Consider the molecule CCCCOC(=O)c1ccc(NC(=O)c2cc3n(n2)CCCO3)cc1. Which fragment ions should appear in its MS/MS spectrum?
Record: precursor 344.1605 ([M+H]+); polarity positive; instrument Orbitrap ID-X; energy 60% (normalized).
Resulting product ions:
mz,intensity
68.0127,4
93.0443,3
95.0235,5
107.0487,3
151.0497,38
169.0604,100
